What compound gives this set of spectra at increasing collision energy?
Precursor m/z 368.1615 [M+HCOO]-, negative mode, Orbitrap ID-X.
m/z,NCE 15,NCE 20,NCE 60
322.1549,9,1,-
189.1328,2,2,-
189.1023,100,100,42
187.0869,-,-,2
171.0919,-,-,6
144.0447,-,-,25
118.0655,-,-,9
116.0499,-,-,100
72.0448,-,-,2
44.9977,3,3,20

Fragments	144.0447 C9H6NO-, 116.0499 C8H6N-
Formula	C19H21N3O2
Smiles	O=C(NCC)C1Cc2ccccc2N1C(=O)NCc1ccccc1
